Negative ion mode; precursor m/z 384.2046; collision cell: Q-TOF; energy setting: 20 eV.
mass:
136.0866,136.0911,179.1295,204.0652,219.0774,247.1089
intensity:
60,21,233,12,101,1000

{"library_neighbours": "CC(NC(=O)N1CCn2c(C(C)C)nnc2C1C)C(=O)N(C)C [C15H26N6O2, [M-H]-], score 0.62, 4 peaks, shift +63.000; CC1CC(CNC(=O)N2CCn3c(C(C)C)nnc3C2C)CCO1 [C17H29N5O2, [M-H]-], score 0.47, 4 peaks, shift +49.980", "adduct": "[M-H]-", "formula": "C20H27N5O3", "name": "2-ethoxy-N-{2-[8-methyl-3-(propan-2-yl)-5H,6H,7H,8H-[1,2,4]triazolo[4,3-a]pyrazin-7-yl]-2-oxoethyl}benzamide", "smiles": "c1cccc(OCC)c1C(=O)NCC(=O)N1CCn2c(C(C)C)nnc2C1C"}
